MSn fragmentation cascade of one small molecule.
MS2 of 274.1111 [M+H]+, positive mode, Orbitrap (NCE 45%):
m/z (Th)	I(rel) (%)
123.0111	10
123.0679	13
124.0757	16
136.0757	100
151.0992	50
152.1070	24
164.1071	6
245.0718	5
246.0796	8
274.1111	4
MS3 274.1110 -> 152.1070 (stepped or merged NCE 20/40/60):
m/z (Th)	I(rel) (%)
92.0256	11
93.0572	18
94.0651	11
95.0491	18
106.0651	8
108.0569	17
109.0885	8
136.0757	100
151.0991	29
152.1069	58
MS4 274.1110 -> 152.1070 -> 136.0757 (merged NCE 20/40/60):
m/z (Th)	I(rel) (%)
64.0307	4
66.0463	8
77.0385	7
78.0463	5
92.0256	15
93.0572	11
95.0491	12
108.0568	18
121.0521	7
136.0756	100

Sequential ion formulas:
C12H20NO4S+ -(C3H6O3S)-> C9H14NO+ -(CH4)-> C8H10NO+
1. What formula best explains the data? C12H19NO4S
2. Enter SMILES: CCN(CCCS(=O)(=O)O)c1cccc(OC)c1
